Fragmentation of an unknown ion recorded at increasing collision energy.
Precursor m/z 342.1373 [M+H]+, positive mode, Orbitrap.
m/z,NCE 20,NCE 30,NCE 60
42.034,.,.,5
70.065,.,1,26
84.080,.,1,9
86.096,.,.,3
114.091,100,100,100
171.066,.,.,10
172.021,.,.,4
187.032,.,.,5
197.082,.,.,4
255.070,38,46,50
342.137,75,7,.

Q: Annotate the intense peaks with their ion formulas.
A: 255.070 C13H11N4S+; 114.091 C6H12NO+; 70.065 C4H8N+
Q: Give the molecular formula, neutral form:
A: C17H19N5OS
Q: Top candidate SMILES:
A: c1ccc(-c2cc(SCCN3CCOCC3)n3ncnc3n2)cc1
